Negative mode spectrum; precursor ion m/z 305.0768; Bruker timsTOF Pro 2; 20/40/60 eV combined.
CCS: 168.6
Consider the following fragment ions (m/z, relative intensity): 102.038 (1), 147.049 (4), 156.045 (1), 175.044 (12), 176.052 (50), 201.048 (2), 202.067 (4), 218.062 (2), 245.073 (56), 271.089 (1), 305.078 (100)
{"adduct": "[M-H]-", "fragments": "245.073 C13H10FN2O2-; 176.052 C10H7FNO-; 175.044 C10H6FNO-", "formula": "C15H15FN2O2S", "groups": "amide, thioether, benzene ring, pyridine, aryl fluoride", "smiles": "Cc1cc(F)cc2c(=O)c(C(=O)N3CCSCC3)c[nH]c12", "name": "6-fluoro-8-methyl-3-(thiomorpholine-4-carbonyl)-1,4-dihydroquinolin-4-one"}
